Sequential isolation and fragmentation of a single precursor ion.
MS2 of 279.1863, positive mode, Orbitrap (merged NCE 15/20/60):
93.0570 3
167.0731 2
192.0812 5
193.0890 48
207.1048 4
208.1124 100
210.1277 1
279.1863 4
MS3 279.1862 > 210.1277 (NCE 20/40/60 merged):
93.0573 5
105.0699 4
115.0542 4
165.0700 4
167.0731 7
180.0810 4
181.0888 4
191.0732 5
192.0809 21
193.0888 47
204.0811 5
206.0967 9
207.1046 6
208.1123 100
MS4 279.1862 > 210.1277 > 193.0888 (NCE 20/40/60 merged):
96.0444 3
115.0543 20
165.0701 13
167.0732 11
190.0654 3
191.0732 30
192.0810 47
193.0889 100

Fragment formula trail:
C19H23N2+ -(C4H7N)-> C15H16N+ -(CH5)-> C14H11N+
Adduct	[M+H]+
Formula	C19H22N2
Class	Styrenes
Name	triprolidine
Smiles	Cc1ccc(C(=CCN2CCCC2)c2ccccn2)cc1
